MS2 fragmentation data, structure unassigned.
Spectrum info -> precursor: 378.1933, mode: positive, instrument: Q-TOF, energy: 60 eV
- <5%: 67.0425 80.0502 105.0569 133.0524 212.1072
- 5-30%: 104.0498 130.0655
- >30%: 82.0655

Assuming [M+H]+, subtracting the adduct gives 378.1933 - 1.0073 = 377.1860 Da for the neutral.
Formula: C21H23N5O2, +2.2 ppm, RDBE 13 (one of 60 candidates at 10 ppm).
Fragment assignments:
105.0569 C7H7N+, loss of C14H17N4O2
104.0498 C7H6N+, loss of C14H18N4O2
82.0655 C5H8N+, loss of C16H16N4O2
80.0502 C5H6N+, loss of C16H18N4O2
Proposed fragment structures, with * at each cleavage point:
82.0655 *CN1CCC(*)C1
80.0502 *CN1CCC(*)C1
Candidate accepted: Cc1cccc(Oc2ccc(NC(=O)CN3CCC(n4cncn4)C3)cc2)c1, C21H23N5O2.
Any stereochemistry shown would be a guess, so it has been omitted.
